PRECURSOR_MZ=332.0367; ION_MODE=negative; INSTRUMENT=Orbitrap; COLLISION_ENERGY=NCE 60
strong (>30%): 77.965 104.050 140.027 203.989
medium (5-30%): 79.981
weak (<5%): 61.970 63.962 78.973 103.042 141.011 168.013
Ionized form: [M-H]-. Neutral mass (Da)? 333.0438. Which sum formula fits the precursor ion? C13H15ClNO5S-. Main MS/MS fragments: 203.989 C7H7ClNO2S-, 168.013 C7H6NO2S-, 79.981 H2NO2S-, 77.965 NO2S-. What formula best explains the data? C13H16ClNO5S. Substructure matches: carboxylic acid; sulfonamide; benzene ring; aryl chloride. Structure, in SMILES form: C1COCC1(CC(=O)O)NS(=O)(=O)c1cc(C)ccc1Cl.
